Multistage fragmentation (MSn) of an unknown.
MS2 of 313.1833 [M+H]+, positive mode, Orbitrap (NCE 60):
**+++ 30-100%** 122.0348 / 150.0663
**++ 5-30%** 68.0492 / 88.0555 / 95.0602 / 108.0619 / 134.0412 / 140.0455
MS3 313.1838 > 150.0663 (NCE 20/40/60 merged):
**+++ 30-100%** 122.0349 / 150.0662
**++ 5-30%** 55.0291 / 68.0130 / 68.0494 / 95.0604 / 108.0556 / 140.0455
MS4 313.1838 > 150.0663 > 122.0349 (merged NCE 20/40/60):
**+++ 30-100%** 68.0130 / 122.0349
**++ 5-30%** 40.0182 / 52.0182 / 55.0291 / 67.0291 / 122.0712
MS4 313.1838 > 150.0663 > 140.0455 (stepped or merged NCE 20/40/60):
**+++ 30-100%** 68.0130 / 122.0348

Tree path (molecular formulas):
C15H23F2N4O+ -(C8H15F2N)-> C7H8N3O+ -(C2H4)-> C5H4N3O+
formula: C15H22F2N4O
smiles: CCC(C)n1ncc(NC(=O)N2CCC(F)(F)C2)c1C1CC1
